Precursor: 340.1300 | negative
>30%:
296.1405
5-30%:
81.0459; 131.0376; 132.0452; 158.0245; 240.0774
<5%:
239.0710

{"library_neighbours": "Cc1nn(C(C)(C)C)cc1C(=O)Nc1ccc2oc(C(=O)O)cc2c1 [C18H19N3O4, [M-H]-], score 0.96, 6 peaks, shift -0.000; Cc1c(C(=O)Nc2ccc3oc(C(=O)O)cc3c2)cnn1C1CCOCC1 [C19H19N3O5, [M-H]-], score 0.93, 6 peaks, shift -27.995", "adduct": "[M-H]-", "neutral_mass": "341.1376", "formula": "C18H19N3O4", "groups": "carboxylic acid; amide; benzene ring; furan; pyrazole", "smiles": "Cc1c(C(=O)Nc2ccc3oc(C(=O)O)cc3c2)cnn1C(C)(C)C", "name": "5-(1-tert-butyl-5-methyl-1H-pyrazole-4-amido)-1-benzofuran-2-carboxylic acid", "instrument": "Bruker timsTOF Pro 2", "collision_energy": "stepped 20/40/60 eV", "ccs": "208.7"}
